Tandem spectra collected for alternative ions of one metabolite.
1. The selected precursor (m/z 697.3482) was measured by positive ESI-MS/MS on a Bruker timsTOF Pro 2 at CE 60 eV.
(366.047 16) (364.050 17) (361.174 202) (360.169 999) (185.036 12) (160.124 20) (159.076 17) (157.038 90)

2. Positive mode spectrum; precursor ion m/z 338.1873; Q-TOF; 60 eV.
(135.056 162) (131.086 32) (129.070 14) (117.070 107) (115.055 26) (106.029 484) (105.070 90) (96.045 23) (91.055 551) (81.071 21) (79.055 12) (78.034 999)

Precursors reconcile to 337.1795 from 697.3482 as [2M+Na]+; 337.1800 from 338.1873 as [M+H]+.
{"formula": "C20H23N3O2", "fragments": "from the [2M+Na]+ precursor, 360.169 C20H23N3NaO2+; 157.038 C7H6N2NaO+", "smiles": "CC1(c2ccccc2)CCCN(C(=O)CNC(=O)c2ccccn2)C1"}
